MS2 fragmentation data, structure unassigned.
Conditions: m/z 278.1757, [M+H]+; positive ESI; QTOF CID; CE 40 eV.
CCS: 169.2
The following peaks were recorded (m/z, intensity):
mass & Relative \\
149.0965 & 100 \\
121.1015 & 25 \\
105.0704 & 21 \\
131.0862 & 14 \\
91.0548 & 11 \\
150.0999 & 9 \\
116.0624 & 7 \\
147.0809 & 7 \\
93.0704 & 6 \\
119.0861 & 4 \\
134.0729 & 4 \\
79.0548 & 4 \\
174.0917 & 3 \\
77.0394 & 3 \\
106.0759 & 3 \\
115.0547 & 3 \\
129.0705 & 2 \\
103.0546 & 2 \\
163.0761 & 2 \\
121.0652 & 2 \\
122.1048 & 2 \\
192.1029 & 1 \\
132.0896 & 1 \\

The [M+H]+ assignment implies a neutral mass of 278.1757 - 1.0073 = 277.1684 Da.
There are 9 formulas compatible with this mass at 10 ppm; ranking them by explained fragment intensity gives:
C16H23NO3 +2.3 ppm, 93%
C9H20FN7O2 +7.8 ppm, 75%
C14H20FN5 -6.7 ppm, 43%
Best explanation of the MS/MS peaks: C16H23NO3 (+2.3 ppm, RDBE 6).
Product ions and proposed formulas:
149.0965 C10H13O+, loss of C6H11NO2
131.0862 C10H11+, loss of C6H13NO3
121.1015 C9H13+, loss of C7H11NO3
105.0704 C8H9+, loss of C8H15NO3
91.0548 C7H7+, loss of C9H17NO3; benzyl/tropylium
Observed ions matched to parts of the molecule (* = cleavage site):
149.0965 *CCc1cc(C)c(O)c(C)c1
131.0862 *CCc1cc(C)c(*)c(C)c1
121.1015 *Cc1cc(C)c(*)c(C)c1
105.0704 *c1cc(C)c(*)c(C)c1
Our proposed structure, C1CC(O)(CC(=O)NCCc2cc(C)c(O)c(C)c2)C1, matches the formula C16H23NO3.
